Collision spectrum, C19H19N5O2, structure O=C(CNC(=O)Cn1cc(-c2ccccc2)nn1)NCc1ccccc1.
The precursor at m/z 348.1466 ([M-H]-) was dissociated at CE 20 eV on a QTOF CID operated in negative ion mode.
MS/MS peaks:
|m/e|rel. int. %|
|---:|---:|
|116.0497|3|
|130.0658|9|
|144.0568|7|
|161.0718|14|
|163.0874|4|
|172.0648|3|
|173.0716|19|
|185.0713|5|
|187.0880|57|
|188.0593|4|
|189.0670|54|
|213.0673|16|
|218.0938|26|
|228.0774|5|
|320.1415|100|
|348.1480|83|
